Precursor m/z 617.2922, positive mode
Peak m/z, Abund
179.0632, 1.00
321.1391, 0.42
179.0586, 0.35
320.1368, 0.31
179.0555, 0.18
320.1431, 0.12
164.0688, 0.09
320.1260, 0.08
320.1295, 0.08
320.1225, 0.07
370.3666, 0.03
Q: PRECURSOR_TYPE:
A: [2M+Na]+
Q: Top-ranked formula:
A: C14H23N3O2S
Q: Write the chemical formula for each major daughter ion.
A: 164.0688 C7H11NNaO2+
Q: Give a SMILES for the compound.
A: CC(C)(C)c1cnc(NC(=O)NC2CC(O)C2(C)C)s1
Q: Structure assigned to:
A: 1-(5-tert-butyl-1,3-thiazol-2-yl)-3-(3-hydroxy-2,2-dimethylcyclobutyl)urea
Q: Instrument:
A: Bruker timsTOF Pro 2
Q: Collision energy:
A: 60 eV
Q: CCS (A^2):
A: 269.0
